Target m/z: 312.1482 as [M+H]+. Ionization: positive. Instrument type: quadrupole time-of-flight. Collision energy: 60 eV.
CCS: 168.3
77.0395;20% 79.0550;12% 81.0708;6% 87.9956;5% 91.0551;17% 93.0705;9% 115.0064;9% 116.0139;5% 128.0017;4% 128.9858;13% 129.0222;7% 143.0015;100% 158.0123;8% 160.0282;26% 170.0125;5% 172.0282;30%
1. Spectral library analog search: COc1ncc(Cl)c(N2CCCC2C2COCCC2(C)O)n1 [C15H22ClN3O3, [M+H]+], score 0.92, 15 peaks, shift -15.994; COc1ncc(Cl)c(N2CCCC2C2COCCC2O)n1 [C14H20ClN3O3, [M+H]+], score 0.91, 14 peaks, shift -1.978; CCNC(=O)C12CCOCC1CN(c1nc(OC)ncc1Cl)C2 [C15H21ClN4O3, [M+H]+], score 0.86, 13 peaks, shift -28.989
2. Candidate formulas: C15H22ClN3O2 (+2.8 ppm), C14H27Cl2NO2 (-3.1 ppm), C10H22FN5O3S (-5.8 ppm), C11H26N3O3PS (-7.5 ppm); 28 CHNOPSFCl formulas within 10 ppm
3. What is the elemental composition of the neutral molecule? C15H22ClN3O2
4. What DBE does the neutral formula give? 6
5. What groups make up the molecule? alcohol, methoxy, pyrrolidine, pyrimidine, aryl chloride
6. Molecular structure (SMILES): COc1ncc(Cl)c(N2CCCC2C2CCCCC2O)n1
